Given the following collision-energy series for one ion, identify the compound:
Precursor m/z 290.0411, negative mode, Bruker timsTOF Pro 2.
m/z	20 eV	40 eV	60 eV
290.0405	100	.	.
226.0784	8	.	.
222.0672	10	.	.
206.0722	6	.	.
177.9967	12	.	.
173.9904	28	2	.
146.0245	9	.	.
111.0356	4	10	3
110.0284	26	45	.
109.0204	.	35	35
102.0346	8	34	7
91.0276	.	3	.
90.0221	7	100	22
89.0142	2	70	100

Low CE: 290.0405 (C13H9FN3O2S-) most intense. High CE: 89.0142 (C5HN2-) most intense.
Adduct	[M-H]-
Fragments	177.9967 C8H4NO2S-, 173.9904 C5H3FN2O2S-, 109.0204 C5H2FN2-, 102.0346 C7H4N-, 90.0221 C5H2N2-, 89.0142 C5HN2-
Formula	C13H10FN3O2S
Smiles	N#Cc1ccc(CS(=O)(=O)Nc2ncccc2F)cc1
